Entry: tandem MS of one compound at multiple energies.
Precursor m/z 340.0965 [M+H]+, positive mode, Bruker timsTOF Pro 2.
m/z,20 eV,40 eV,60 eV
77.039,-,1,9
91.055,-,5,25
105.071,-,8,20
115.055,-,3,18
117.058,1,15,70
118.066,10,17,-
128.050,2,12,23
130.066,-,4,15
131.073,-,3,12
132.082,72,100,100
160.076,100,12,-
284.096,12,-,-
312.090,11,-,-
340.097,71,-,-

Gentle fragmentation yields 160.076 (C10H10NO+) as the main ion, while stronger fragmentation makes 132.082 (C9H10N+) the main ion.
FRAGMENTS: 160.076 C10H10NO+; 132.082 C9H10N+; 131.073 C9H9N+; 130.066 C9H8N+; 128.050 C9H6N+; 118.066 C8H8N+; 117.058 C8H7N+; 105.071 C8H9+
FORMULA: C17H14ClN5O
SMILES: c1ccc(Cl)cc1-c1nnn(CC(=O)N2CCc3ccccc32)n1
